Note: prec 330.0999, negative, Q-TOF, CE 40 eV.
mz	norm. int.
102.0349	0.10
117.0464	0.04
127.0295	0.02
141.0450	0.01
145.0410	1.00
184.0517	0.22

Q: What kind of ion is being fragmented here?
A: [M-H]-
Q: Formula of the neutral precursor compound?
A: C18H13N5O2
Q: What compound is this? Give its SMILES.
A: c1(-c2cccc(NC(=O)c3n[nH]c(=O)c4ccccc34)c2)ccn[nH]1
